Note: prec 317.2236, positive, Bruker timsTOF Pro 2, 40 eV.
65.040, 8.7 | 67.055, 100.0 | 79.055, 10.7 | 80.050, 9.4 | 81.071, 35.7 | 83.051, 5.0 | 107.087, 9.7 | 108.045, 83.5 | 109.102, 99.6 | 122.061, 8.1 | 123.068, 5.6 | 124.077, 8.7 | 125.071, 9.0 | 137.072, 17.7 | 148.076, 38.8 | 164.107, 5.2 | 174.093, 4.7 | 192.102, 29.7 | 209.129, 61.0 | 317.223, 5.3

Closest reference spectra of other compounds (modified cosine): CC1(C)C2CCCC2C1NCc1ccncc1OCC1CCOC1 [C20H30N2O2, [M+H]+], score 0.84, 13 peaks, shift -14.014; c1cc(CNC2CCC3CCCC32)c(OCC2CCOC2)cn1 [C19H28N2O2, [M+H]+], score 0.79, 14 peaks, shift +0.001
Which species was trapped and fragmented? [M+H]+
Neutral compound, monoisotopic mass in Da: 316.2151
Q: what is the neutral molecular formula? C19H28N2O2
Inferred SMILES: c1cc(CNC2CC3CCCCC32)c(OCC2CCOC2)cn1
